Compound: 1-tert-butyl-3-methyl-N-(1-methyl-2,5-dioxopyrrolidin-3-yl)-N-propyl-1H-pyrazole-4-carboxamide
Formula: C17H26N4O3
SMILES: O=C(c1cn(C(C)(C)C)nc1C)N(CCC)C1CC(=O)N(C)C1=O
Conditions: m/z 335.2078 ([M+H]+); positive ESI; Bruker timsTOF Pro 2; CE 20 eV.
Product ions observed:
109.0403 999 (C5H5N2O+) | 143.1190 50 (C7H15N2O+) | 165.1030 87 (C9H13N2O+) | 168.1142 31 (C8H14N3O+) | 171.1136 33 (C8H15N2O2+) | 279.1460 781 (C13H19N4O3+) | 335.2084 139 (C17H27N4O3+)
